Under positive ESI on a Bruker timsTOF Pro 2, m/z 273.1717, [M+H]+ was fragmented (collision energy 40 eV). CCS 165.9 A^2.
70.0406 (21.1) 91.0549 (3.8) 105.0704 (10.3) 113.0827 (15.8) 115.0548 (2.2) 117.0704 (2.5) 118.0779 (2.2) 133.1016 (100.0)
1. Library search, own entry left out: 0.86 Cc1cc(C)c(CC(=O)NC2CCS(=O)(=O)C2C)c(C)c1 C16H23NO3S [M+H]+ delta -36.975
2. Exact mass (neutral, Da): 272.1637
3. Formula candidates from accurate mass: C15H20N4O (+2.6 ppm), C14H25ClN2O (-4.1 ppm), C9H22F2N4O3 (-5.8 ppm), C14H24O5 (+7.5 ppm); 11 CHNOPSFCl formulas within 10 ppm
4. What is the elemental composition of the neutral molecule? C15H20N4O
5. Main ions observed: 133.1016 C10H13+, 113.0827 C4H9N4+, 105.0704 C8H9+, 91.0549 C7H7+, 70.0406 C2H4N3+
6. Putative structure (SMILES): Cc1cc(C)c(CC(=O)N(C)Cc2nnc[nH]2)c(C)c1
